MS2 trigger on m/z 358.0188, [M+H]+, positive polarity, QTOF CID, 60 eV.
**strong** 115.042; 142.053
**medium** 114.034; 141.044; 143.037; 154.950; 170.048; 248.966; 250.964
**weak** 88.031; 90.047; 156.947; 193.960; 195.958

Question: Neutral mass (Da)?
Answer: 357.0113
Question: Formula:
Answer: C16H12BrN3O2
Question: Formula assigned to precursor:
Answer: C16H13BrN3O2+
Question: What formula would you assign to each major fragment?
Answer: 248.966 C10H6BrN2O+; 170.048 C10H6N2O+; 154.950 C6H4Br+; 142.053 C9H6N2+; 141.044 C9H5N2+
Question: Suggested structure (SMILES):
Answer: O=C(Nc1ccccc1O)c1ccn(-c2cccc(Br)c2)n1
